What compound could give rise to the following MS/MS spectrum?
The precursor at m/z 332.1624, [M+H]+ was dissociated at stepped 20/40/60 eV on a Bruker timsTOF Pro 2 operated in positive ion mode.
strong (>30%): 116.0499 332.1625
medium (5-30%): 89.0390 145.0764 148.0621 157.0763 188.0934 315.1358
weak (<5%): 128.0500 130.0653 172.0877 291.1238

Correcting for [M+H]+, the parent compound comes out at 332.1624 - 1.0073 = 331.1551 Da.
Within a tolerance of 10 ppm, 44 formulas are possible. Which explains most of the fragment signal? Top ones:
C15H18FN7O -1.7 ppm, 98%
C18H17N7 +1.8 ppm, 100%
C17H22ClN5 -3.8 ppm, 94%
C15H21N7S -8.4 ppm, 92%
Best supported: C18H17N7, mass error +1.8 ppm, RDBE 14.
Candidate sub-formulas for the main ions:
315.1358 C18H15N6+, loss of ammonia (H3N)
188.0934 C9H10N5+, loss of C9H8N2
157.0763 C10H9N2+, loss of C8H9N5
148.0621 C6H6N5+, loss of C12H12N2
145.0764 C9H9N2+, loss of C9H9N5
Pieces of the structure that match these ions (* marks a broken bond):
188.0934 *CNc1ncnc2c1ncn2C1CC1
157.0763 *Cc1nc(C)c2ccccc2n1
148.0621 *CNc1ncnc2c1ncn2*
145.0764 *c1nc(C)c2ccccc2n1
The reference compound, Cc1nc(CNc2ncnc3c2ncn3C2CC2)nc2ccccc12, has the formula C18H17N7.
